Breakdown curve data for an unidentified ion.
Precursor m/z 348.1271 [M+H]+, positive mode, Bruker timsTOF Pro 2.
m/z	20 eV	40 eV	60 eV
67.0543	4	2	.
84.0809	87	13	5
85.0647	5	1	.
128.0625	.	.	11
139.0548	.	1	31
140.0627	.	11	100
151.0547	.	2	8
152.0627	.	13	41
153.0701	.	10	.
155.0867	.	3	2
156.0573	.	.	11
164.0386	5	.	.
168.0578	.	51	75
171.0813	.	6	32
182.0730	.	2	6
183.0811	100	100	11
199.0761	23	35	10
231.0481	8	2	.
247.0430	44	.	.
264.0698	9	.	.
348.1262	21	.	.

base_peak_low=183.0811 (C13H11O+); base_peak_high=140.0627 (C11H8+)
Fragment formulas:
247.0430 C13H11O3S+; 183.0811 C13H11O+; 171.0813 C12H11O+; 168.0578 C12H8O+; 153.0701 C12H9+; 152.0627 C12H8+; 140.0627 C11H8+; 139.0548 C11H7+
What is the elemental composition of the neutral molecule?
C18H21NO4S
Structure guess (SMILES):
COc1ccc(-c2ccc(S(=O)(=O)NCC3CCCO3)cc2)cc1
